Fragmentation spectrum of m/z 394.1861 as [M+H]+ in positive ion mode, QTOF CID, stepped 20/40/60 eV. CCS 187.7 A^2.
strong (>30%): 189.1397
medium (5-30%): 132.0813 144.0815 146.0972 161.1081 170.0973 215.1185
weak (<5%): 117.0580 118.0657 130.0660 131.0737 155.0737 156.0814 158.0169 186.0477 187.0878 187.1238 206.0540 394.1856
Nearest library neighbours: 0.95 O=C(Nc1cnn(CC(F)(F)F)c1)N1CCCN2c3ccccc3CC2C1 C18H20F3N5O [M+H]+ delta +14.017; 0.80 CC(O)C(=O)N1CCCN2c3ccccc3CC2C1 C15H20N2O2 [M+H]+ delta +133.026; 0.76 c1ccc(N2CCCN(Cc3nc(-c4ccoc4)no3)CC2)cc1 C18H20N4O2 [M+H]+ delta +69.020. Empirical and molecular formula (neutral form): C19H22F3N5O. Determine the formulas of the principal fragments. 215.1185 C13H15N2O+; 158.0169 C5H2F2N3O+; 132.0813 C9H10N+. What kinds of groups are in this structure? aniline nitrogen; urea; benzene ring; pyrazole; trifluoromethyl. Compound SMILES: CCn1ncc(NC(=O)N2CCCN3c4ccccc4CC3C2)c1C(F)(F)F.
